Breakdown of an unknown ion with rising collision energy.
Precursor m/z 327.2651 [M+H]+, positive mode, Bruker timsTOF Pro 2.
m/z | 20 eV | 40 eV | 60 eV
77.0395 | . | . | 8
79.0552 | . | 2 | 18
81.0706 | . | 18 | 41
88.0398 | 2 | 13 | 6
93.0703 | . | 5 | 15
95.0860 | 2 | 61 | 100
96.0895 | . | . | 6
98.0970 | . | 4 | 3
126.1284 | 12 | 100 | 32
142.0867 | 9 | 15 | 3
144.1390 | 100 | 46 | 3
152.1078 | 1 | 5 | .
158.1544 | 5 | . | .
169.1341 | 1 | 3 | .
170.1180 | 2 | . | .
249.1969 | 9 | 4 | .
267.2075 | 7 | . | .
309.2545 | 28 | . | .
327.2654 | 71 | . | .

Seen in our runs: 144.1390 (C8H18NO+) tops the low-energy scan, 95.0860 (C7H11+) tops the high-energy scan.
Peak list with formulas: 309.2545 C18H33N2O2+; 144.1390 C8H18NO+; 142.0867 C7H12NO2+; 126.1284 C8H16N+; 95.0860 C7H11+; 93.0703 C7H9+; 81.0706 C6H9+; 79.0552 C6H7+. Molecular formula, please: C18H34N2O3. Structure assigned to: 1-[(2-hydroxycyclohexyl)methyl]-1-methyl-3-[4-(propan-2-yloxy)cyclohexyl]urea. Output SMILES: CC(C)OC1CCC(NC(=O)N(C)CC2CCCCC2O)CC1.
